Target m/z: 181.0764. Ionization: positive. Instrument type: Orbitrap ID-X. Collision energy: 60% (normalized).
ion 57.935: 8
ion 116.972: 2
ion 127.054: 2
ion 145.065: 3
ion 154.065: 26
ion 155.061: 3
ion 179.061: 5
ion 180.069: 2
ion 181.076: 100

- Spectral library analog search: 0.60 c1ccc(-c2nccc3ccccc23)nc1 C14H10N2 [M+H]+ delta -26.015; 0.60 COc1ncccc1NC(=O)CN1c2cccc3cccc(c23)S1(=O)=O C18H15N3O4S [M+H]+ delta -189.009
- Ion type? [M+H]+
- Provide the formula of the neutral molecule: C12H8N2
- Assign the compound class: Organoheterocyclic compounds > Phenanthrolines
- Groups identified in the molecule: benzene ring, pyridine
- Compound: 1,10-phenanthroline
- Annotation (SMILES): c1cnc2c(c1)ccc1cccnc12
